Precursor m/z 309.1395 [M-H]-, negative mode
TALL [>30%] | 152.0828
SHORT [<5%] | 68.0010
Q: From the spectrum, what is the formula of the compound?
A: C14H22N4O2S
Q: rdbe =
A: 6
Q: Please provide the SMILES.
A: CCC(=O)N1CCCCC1C(=O)Nc1nnc(C(C)C)s1
Q: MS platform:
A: Bruker timsTOF Pro 2
Q: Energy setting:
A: 60 eV
Q: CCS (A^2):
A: 180.3
